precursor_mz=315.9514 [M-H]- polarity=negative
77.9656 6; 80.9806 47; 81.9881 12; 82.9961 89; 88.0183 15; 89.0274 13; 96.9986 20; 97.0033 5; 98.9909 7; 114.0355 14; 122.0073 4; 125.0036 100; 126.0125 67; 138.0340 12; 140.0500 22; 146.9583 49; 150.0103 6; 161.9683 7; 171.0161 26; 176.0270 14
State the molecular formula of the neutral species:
C11H8ClNO4S2
What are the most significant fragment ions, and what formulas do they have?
146.9583 C4H3O2S2-, 126.0125 C6H5ClN-, 88.0183 C6H2N-, 82.9961 C4H3S-, 80.9806 C4HS-
Which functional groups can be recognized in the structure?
carboxylic acid; aniline nitrogen; sulfonamide; benzene ring; thiophene; aryl chloride
Candidate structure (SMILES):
O=C(O)c1c(Cl)cccc1NS(=O)(=O)c1ccsc1
Proposed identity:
2-chloro-6-(thiophene-3-sulfonamido)benzoic acid
Instrument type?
Bruker timsTOF Pro 2
Which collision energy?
60 eV
CCS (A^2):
159.7
